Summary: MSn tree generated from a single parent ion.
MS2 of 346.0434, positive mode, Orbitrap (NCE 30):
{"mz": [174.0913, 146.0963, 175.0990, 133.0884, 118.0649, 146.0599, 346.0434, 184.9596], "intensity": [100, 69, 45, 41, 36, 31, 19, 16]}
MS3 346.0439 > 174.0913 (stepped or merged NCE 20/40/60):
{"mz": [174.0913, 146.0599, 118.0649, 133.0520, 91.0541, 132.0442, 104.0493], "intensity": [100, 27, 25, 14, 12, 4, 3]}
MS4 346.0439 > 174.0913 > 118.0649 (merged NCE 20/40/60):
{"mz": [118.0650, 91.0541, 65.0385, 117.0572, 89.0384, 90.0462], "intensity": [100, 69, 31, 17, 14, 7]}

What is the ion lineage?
C17H17BrNO2+ -(C6H5BrO)-> C11H12NO+ -(C3H4O)-> C8H8N+
{"adduct": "[M+H]+", "formula": "C17H16BrNO2", "smiles": "O=C(COc1ccc(Br)cc1)N1CCCc2ccccc21"}
